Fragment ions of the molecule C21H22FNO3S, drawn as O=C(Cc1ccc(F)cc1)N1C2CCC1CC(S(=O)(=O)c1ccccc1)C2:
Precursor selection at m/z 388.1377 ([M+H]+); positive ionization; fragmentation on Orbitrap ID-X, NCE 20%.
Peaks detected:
109.045 | 40,
110.096 | 230,
246.129 | 85,
252.105 | 585,
264.098 | 26,
265.101 | 41,
388.138 | 999
